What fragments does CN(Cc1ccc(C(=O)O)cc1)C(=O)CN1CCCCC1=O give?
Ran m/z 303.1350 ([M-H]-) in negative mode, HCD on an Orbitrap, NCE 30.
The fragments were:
83.0503 = 195 "C5H7O-"
98.0613 = 739 "C5H8NO-"
118.0664 = 123 "C8H8N-"
131.0378 = 54 "C8H5NO-"
146.0612 = 1000 "C9H8NO-"
154.0875 = 112 "C8H12NO2-"
160.0769 = 172 "C10H10NO-"
169.0984 = 408 "C8H13N2O2-"
241.1346 = 58 "C15H17N2O-"
244.1217 = 134 "C14H16N2O2-"
259.1451 = 229 "C15H19N2O2-"
303.1349 = 491 "C16H19N2O4-"
